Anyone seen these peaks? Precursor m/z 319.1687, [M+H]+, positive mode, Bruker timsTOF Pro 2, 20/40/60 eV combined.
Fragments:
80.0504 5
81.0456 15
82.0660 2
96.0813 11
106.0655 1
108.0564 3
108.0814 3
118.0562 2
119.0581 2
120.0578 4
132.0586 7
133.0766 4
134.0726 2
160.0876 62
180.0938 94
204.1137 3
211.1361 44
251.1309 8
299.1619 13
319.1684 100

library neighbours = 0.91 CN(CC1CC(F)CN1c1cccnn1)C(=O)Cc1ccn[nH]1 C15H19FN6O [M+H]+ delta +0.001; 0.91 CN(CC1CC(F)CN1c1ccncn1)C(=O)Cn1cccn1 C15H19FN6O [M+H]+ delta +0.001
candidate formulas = C15H19FN6O (+3.1 ppm), C11H24F2N2O6 (+3.7 ppm), C16H28Cl2N2 (-4.8 ppm); 33 CHNOPSFCl formulas within 10 ppm
formula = C15H19FN6O
fragments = 299.1619 C15H19N6O+; 211.1361 C10H16FN4+; 180.0938 C9H11FN3+
neutral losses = FH (hydrogen fluoride) to 299.1619
smiles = CN(CC1CC(F)CN1c1cccnn1)C(=O)Cn1cccn1
